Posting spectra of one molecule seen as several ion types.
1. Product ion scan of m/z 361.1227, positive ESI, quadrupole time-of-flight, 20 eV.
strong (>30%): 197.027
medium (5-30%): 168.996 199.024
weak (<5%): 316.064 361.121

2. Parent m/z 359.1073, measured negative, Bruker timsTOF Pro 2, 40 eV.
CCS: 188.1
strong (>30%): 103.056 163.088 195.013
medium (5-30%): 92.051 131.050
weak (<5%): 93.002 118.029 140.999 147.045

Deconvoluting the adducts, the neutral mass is 360.1154 from 361.1227 as [M+H]+, 360.1146 from 359.1073 as [M-H]-.
Question: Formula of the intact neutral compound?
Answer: C18H20N2O4S
Question: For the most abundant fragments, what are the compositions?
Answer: from the [M+H]+ precursor, 197.027 C9H9O3S+; 168.996 C7H5O3S+
Question: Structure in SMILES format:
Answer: c1ccc(S(=O)(=O)CC)c(C(=O)Nc2cccc(C(=O)NCC)c2)c1
